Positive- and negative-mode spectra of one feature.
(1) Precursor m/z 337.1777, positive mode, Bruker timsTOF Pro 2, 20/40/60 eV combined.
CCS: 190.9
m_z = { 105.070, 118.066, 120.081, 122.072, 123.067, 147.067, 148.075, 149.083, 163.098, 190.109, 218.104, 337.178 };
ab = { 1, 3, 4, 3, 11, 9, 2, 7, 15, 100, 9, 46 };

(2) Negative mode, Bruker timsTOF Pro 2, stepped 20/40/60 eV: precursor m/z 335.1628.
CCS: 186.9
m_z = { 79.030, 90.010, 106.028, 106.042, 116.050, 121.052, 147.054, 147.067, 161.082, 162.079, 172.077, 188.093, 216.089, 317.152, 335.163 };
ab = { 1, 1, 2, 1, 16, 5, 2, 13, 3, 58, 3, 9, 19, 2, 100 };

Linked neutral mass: 336.1704 from 337.1777 as [M+H]+; 336.1701 from 335.1628 as [M-H]-
{"formula": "C18H20N6O", "fragments": "from the [M-H]- precursor, 216.089 C10H10N5O-, 188.093 C9H10N5-, 162.079 C7H8N5-, 147.067 C7H7N4-, 116.050 C8H6N-", "name": "(2S)-1-(2,3-dihydro-1H-isoindol-2-yl)-2-({1,6-dimethyl-1H-pyrazolo[3,4-d]pyrimidin-4-yl}amino)propan-1-one", "smiles": "Cc1nc(NC(C)C(=O)N2Cc3ccccc3C2)c2cnn(C)c2n1"}
